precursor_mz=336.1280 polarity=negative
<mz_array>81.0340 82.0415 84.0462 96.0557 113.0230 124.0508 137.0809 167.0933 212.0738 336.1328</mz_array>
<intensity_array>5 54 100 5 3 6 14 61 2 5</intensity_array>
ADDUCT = [M-H]-
CANDIDATE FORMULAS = C15H17F2N5O2 (+0.7 ppm), C9H23Cl2F2N7 (-2.2 ppm), C10H18ClF2N9 (+3.3 ppm), C21H15N5 (+7.5 ppm), C13H16F5N5 (+8.0 ppm); 50 CHNOPSFCl formulas within 10 ppm
FORMULA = C15H17F2N5O2
PRECURSOR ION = C15H16F2N5O2-
FRAGMENTS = 167.0933 C7H11N4O-, 84.0462 C4H6NO-, 82.0415 C3H4N3-
SMILES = Cn1cnnc1C1CN(C(=O)NCc2ccc(F)c(F)c2)CCO1
INSTRUMENT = Bruker timsTOF Pro 2
COLLISION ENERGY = stepped 20/40/60 eV
CCS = 177.8
